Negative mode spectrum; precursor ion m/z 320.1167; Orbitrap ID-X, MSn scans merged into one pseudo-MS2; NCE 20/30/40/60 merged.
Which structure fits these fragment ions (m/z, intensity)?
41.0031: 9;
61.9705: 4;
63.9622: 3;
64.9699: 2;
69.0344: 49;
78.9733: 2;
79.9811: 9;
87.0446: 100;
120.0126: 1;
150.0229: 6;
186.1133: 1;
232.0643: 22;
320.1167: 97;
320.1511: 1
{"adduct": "[M-H]-", "neutral_mass": "321.1246", "candidate_formulas": "C13H23NO6S (-2.0 ppm), C11H20ClF4N3O (+2.7 ppm), C11H17F2N5O4 (-2.8 ppm), C9H20ClN9S (-3.5 ppm), C12H21FN3O4P (-4.3 ppm); 23 CHNOPSFCl formulas within 5 ppm", "formula": "C13H23NO6S", "fragments": "232.0643 C9H14NO4S-; 87.0446 C4H7O2-; 69.0344 C4H5O-", "rdbe": "3", "smiles": "CC(C)(C(=O)O)C1(O)CCN(S(=O)(=O)C2CCOC2)CC1"}
